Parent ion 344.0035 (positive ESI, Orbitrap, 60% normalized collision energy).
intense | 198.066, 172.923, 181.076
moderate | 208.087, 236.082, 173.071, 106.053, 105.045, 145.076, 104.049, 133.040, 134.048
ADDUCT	[M+H]+
NEUTRAL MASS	342.9956
PRECURSOR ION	C15H11BrN3O2+
FRAGMENTS	236.082 C14H10N3O+; 198.066 C11H8N3O+; 172.923 C5H2BrO2+
FORMULA	C15H10BrN3O2
RDBE	12
GROUPS	amide, benzene ring, furan, pyrimidine, aryl bromide
SMILES	c1(Br)ccc(C(=O)Nc2cnc(-c3ccccc3)nc2)o1
